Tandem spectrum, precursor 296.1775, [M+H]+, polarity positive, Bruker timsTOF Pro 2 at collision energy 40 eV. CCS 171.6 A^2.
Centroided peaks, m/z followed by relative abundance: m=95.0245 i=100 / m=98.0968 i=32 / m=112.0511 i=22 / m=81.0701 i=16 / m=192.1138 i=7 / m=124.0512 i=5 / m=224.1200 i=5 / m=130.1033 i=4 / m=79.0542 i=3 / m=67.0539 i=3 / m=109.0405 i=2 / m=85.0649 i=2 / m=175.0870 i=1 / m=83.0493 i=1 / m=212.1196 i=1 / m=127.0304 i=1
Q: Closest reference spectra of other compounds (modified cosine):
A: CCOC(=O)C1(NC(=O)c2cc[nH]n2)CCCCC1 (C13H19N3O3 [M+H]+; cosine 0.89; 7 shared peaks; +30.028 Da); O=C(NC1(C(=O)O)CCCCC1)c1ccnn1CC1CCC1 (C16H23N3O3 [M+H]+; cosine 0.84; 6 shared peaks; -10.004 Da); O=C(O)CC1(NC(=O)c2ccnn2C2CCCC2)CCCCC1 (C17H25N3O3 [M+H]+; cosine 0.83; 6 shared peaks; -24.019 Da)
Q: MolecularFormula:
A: C15H22FN3O2
Q: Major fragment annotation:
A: 112.0511 C4H6N3O+, 98.0968 C6H12N+, 95.0245 C4H3N2O+
Q: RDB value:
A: 6
Q: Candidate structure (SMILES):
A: O=C(NC1CCCCC1F)c1ccnn1C1CCOCC1
